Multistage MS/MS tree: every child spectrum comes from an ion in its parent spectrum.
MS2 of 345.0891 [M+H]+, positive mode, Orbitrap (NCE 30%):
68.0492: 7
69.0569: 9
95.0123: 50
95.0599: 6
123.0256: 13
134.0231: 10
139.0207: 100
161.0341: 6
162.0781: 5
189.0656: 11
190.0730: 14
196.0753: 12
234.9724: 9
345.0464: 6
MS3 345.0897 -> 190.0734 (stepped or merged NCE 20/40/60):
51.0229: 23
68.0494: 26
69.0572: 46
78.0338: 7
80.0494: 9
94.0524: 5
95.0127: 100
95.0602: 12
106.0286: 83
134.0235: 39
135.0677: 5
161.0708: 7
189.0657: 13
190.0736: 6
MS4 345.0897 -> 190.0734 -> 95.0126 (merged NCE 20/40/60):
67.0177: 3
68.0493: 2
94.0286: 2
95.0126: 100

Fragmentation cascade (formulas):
C17H17N2O4S+ -(C7H7O2S)-> C10H10N2O2+
Formula: C17H16N2O4S
Canonical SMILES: S(=O)(=O)(c1ccc(C)cc1)c1nc(-c2ccco2)oc1NC1CC1
